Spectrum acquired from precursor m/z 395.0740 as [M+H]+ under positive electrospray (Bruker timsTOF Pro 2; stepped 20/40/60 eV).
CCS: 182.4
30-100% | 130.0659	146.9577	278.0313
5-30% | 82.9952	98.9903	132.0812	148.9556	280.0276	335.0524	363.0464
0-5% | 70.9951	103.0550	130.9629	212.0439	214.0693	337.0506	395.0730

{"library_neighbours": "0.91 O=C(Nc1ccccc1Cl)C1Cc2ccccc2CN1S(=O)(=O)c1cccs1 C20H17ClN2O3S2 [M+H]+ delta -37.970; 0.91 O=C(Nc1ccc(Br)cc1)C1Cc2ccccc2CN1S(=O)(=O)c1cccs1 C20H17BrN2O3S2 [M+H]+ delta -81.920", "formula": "C17H18N2O5S2", "fragments": "278.0313 C13H12NO2S2+; 146.9577 C4H3O2S2+; 130.0659 C9H8N+", "groups": "ester, amide, methoxy, sulfonamide, benzene ring, thiophene", "smiles": "COC(=O)CNC(=O)C1Cc2ccccc2CN1S(=O)(=O)c1cccs1", "name": "methyl 2-{[2-(thiophene-2-sulfonyl)-1,2,3,4-tetrahydroisoquinolin-3-yl]formamido}acetate"}
